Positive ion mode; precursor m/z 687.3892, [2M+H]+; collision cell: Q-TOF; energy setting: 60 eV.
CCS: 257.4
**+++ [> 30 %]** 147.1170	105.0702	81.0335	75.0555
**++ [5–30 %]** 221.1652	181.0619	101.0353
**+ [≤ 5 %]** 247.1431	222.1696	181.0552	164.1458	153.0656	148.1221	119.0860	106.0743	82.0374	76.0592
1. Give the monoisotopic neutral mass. 343.1896
2. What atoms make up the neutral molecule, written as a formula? C19H25N3O3
3. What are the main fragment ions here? 221.1652 C13H21N2O+, 147.1170 C11H15+, 105.0702 C8H9+, 81.0335 C5H5O+, 75.0555 C2H7N2O+
4. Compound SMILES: Cc1ccccc1CC(C)(C)NC(=O)CNC(=O)NCc1ccco1
